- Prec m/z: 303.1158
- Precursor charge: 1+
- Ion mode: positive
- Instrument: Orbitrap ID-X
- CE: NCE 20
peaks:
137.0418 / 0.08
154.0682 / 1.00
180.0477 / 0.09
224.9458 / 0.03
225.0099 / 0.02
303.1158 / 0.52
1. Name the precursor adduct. [M+H]+
2. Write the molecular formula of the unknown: C16H18N2O2S
3. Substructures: methoxy; urea; benzene ring; pyrrolidine; thiophene
4. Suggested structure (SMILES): COc1cccc(NC(=O)N2CCC(c3cccs3)C2)c1
